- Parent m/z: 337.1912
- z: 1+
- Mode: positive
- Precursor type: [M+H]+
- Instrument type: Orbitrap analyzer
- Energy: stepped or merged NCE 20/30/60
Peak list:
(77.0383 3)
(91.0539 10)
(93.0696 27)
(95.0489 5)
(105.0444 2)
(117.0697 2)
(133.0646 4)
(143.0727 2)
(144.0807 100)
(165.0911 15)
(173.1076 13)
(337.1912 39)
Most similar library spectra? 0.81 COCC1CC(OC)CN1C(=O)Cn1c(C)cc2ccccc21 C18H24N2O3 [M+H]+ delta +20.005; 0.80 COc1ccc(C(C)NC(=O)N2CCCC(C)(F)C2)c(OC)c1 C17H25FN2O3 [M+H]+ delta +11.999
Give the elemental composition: C21H24N2O2
Assign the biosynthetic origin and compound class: Alkaloids; Tryptophan alkaloids
Molecular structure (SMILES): CCC1=CC2CN3CCc4c([nH]c5ccccc45)C(C(=O)OC)(C2)C13
Q: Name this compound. Catharanthine
Genus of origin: Catharanthus
